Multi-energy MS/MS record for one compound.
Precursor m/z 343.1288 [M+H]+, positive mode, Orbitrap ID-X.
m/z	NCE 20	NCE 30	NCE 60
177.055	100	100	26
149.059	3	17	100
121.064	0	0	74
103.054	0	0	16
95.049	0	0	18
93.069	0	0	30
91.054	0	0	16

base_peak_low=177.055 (C10H9O3+); base_peak_high=149.059 (C9H9O2+)
Which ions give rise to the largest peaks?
177.055 C10H9O3+, 149.059 C9H9O2+, 121.064 C8H9O+, 103.054 C8H7+, 93.069 C7H9+, 91.054 C7H7+
Which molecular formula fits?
C18H18N2O5
Structure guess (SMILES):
O=C(NC(C(=O)O)c1ccc2c(c1)CCO2)c1noc2c1CCCC2
